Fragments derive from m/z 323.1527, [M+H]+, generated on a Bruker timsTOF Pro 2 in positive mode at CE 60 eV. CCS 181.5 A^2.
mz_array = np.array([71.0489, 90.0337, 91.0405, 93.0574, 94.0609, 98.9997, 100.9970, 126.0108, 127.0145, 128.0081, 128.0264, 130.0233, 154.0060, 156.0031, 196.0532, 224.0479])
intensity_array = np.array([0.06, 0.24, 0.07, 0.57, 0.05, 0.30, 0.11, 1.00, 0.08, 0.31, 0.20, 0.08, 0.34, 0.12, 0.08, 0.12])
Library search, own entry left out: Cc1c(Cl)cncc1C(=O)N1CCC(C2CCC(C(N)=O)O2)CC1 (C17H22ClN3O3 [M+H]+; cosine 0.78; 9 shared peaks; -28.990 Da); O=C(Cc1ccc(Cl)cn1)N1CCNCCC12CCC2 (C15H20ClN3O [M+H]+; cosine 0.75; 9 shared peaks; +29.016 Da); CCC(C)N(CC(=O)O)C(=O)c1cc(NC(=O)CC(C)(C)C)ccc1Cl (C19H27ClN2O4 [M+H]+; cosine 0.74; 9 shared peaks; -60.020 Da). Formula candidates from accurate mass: C17H23ClN2O2 (+1.9 ppm), C18H18N4O2 (+7.6 ppm), C10H19F5N4O2 (+8.1 ppm); 38 CHNOPSFCl formulas within 10 ppm. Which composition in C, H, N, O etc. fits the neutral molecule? C17H23ClN2O2. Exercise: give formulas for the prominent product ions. 154.0060 C7H5ClNO+, 128.0264 C6H7ClN+, 126.0108 C6H5ClN+, 93.0574 C6H7N+, 90.0337 C6H4N+. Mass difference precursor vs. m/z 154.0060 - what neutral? C10H19NO. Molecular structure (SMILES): CCCC(=O)Nc1ccc(Cl)c(C(=O)NC2CCCCC2)c1. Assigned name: 5-butanamido-2-chloro-N-cyclohexylbenzamide.
